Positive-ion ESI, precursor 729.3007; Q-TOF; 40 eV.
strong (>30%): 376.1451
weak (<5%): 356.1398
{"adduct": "[2M+Na]+", "formula": "C17H21F2N3O3"}
